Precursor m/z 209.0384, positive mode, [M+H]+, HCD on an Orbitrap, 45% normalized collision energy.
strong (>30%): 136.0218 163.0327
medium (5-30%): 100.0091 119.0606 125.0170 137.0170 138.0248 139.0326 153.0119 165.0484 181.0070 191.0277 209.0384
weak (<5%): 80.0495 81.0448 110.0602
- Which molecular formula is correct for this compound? C9H8N2O2S
- What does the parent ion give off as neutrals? H2O (water) to 191.0277; C2H4 (ethylene) to 181.0070; CO2 (carbon dioxide) to 165.0484; CH2O2 (formic acid (or H2O + CO)) to 163.0327
- Molecular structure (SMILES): O=C(O)c1c(C2CC2)nc2sccn12
- Known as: 6-cyclopropylimidazo[2,1-b][1,3]thiazole-5-carboxylic acid
